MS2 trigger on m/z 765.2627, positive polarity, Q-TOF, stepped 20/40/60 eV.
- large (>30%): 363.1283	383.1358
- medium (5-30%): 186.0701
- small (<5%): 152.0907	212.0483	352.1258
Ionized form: [2M+H]+
Molecular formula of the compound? C17H20F2N4O2S
Top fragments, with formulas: 363.1283 C17H20FN4O2S+; 186.0701 C7H12N3OS+
Assigned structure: CC(F)(F)c1cccc(CNC(=O)Nc2nnc(C3CCOCC3)s2)c1
